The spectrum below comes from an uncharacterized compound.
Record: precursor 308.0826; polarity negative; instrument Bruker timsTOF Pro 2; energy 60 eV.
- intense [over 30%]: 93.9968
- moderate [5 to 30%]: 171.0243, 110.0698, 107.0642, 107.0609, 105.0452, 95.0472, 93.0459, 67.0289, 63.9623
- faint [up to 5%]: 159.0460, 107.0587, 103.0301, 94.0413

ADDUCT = [M-H]-
FORMULA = C12H15N5O3S
SMILES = CNS(=O)(=O)c1ccc(C(=O)NC(C)c2cc[nH]n2)cn1
